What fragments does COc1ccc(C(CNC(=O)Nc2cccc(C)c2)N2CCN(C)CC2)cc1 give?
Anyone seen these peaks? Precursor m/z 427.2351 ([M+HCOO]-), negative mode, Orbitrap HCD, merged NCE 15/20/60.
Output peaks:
(427.2341, 2)
(381.2285, 9)
(106.0655, 16)
(44.9976, 100)
